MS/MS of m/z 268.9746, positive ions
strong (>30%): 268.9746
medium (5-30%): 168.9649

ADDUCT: [M+H]+
FORMULA: C10H9BrN2S
FRAGMENTS: 168.9649 C7H6Br+
CLASS: Azoles / Thiazoles
GROUPS: benzene ring, thiazole, aryl bromide
SMILES: Nc1ncc(Cc2ccc(Br)cc2)s1
INSTRUMENT: Orbitrap ID-X
COLLISION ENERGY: NCE 20
